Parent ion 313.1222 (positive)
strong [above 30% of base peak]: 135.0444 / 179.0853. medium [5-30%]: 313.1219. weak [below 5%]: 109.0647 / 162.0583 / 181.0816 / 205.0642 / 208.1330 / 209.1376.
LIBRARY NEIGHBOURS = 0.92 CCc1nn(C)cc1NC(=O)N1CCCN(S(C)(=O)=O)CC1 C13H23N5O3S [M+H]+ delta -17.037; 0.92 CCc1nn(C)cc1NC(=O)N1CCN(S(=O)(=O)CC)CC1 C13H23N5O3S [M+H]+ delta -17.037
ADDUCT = [M+H]+
CANDIDATE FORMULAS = C14H20N2O4S (+1.7 ppm), C10H19F2N4O3P (-4.4 ppm), C12H17FN6OS (-6.2 ppm); 51 CHNOPSFCl formulas within 10 ppm
FORMULA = C14H20N2O4S
PRECURSOR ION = C14H21N2O4S+
SMILES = O=S(C)(=O)N1CCC(CNC(=O)c2ccc(C)cc2O)C1
INSTRUMENT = Bruker timsTOF Pro 2
COLLISION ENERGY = 20 eV
CCS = 168.2
